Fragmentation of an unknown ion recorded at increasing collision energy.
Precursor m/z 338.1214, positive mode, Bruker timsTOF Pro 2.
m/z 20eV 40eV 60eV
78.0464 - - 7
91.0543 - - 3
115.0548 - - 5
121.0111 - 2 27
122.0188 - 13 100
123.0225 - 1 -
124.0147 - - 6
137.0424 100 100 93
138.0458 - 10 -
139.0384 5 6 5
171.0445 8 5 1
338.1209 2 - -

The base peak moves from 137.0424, C8H9S+, at the lowest energy to 122.0188, C7H6S+, at the highest.
What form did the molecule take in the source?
[M+H]+
Main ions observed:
137.0424 C8H9S+, 122.0188 C7H6S+, 121.0111 C7H5S+
Give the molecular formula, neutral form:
C20H19NO2S
Proposed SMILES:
CSc1ccc(CN(C)C(=O)c2cc3ccccc3cc2O)cc1
Annotated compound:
3-hydroxy-N-methyl-N-{[4-(methylsulfanyl)phenyl]methyl}naphthalene-2-carboxamide
